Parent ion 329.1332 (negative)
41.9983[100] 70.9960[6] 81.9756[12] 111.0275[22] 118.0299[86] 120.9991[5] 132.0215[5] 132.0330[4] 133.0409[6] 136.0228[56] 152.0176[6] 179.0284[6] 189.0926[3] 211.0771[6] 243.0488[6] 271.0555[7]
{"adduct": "[M-H]-", "neutral_mass": "330.1402", "formula": "C18H22N2O2S", "precursor_ion": "C18H21N2O2S-", "diagnostic_ions": "41.9983 = cyanate", "rdbe": "9", "smiles": "CCCCOc1cccc(C=NNC(=O)c2csc(C)c2C)c1", "instrument": "Orbitrap ID-X", "collision_energy": "NCE 60%"}
